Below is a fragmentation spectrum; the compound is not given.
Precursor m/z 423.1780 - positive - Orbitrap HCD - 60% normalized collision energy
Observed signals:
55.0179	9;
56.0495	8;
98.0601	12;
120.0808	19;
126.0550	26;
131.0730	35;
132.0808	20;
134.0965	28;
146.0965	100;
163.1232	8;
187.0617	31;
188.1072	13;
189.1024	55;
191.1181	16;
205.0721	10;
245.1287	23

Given [M+H]+, one obtains M = 423.1780 - 1.0073 = 422.1707 Da.
Filtering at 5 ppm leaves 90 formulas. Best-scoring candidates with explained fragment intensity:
C12H24FN10O4P +0.9 ppm, 100%
C21H22N6O4 +1.1 ppm, 100%
C18H23FN6O5 -1.6 ppm, 100%
Candidate C21H22N6O4 preferred (+1.1 ppm, RDBE 14); candidates such as C18H23FN6O5 achieve the same coverage only with more heteroatom kinds.
Fragments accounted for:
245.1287 C14H17N2O2+, loss of C7H6N4O2
189.1024 C11H13N2O+, loss of C10H10N4O3
187.0617 C9H7N4O+, loss of C12H16N2O3
146.0965 C10H12N+, loss of C11H11N5O4
134.0965 C9H12N+, loss of C12H11N5O4
131.0730 C9H9N+, loss of C12H14N5O4
126.0550 C6H8NO2+, loss of C15H15N5O2
Putative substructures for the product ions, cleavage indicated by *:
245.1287 *CCC(=O)N1CCN(c2ccc(C)cc2)C(=O)C1
189.1024 *N1CCN(c2ccc(C)cc2)C(=O)C1
134.0965 *CCN(*)c1ccc(C)cc1
131.0730 *CCN(*)c1ccc(C)cc1
Hence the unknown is Cc1ccc(N2CCN(C(=O)CCC(=O)Nc3ccc4[nH]c(=O)[nH]c4n3)CC2=O)cc1, corresponding to C21H22N6O4.
